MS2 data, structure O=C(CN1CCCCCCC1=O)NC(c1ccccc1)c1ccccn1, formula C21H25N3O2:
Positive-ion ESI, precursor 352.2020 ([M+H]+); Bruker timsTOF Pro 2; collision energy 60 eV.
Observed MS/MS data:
168.081 643 C12H10N+
167.074 843 C12H9N+
140.108 523 C8H14NO+
112.113 999 C7H14N+
96.081 252 C6H10N+
84.081 48 C5H10N+
83.086 65 C6H11+
81.070 87 C6H9+
Collision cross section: 185.1
